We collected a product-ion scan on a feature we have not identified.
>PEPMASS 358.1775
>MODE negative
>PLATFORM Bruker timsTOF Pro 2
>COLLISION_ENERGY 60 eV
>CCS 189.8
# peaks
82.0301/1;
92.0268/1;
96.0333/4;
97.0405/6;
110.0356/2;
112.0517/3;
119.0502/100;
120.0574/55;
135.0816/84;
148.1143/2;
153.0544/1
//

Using [M-H]-, the arithmetic 358.1775 + 1.0073 gives 359.1848 Da for M.
There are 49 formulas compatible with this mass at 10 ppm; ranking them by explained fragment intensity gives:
C19H25N3O4 +0.8 ppm, 100%
C12H25N9O2S -1.2 ppm, 100%
C16H26FN3O5 -2.4 ppm, 100%
C20H21N7 -3.0 ppm, 100%
C14H26ClN7O2 +3.1 ppm, 100%
Both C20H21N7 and C19H25N3O4 rationalize the MS/MS pattern to the same extent, and the correct formula is C19H25N3O4 (+0.8 ppm, RDBE 9).
Major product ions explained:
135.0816 C9H11O-, loss of C10H13N3O3
120.0574 C6H6N3-, loss of C13H18O4
119.0502 C8H7O-, loss of C11H17N3O3
97.0405 C4H5N2O-, loss of C15H19NO3
96.0333 C4H4N2O-, loss of C15H20NO3
Suggested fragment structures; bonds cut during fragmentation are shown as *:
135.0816 *Oc1cccc(C(C)C)c1
97.0405 *Nc1cc(C)on1
96.0333 *Nc1cc(C)on1
We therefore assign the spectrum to Cc1cc(NC(=O)CN(C)C(=O)C(C)Oc2cccc(C(C)C)c2)no1, a compound of formula C19H25N3O4.
